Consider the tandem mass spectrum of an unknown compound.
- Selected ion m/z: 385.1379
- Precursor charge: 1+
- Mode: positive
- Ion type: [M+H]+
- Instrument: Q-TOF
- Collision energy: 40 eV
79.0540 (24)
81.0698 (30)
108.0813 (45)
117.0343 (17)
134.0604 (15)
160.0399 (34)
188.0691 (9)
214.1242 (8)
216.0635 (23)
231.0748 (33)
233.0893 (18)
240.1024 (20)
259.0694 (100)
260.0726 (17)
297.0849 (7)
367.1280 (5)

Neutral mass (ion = [M+H]+): 385.1379 - 1.0073 = 384.1306 Da.
Got 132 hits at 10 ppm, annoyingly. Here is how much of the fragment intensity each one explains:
C13H17FN8O5 +0.1 ppm, 100%
C21H21FN2O2S -0.4 ppm, 100%
C14H21N6O5P -1.3 ppm, 100%
C18H19F3N2O4 +2.4 ppm, 100%
The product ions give C18H19F3N2O4 and C13H17FN8O5 the same support; formula: C18H19F3N2O4 (+2.4 ppm, RDBE 9).
The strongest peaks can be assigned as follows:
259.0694 C11H10F3N2O2+, loss of C7H10O2
231.0748 C10H10F3N2O+, loss of C8H10O3
216.0635 C10H9F3NO+, loss of C8H11NO3
160.0399 C9H6NO2+, loss of C9H14F3NO2
108.0813 C7H10N+, loss of C11H10F3NO4
81.0698 C6H9+, loss of C12H11F3N2O4
79.0540 C6H7+, loss of C12H13F3N2O4
We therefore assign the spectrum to Cc1ccc(C(=O)NCC(F)(F)F)cc1NC(=O)C1CC=CCC1C(=O)O, a compound of formula C18H19F3N2O4.
